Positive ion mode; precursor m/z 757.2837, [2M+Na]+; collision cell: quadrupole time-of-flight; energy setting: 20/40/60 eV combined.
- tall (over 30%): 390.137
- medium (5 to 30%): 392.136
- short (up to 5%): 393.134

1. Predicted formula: C19H21N5OS
2. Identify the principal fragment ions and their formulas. 390.137 C19H21N5NaOS+
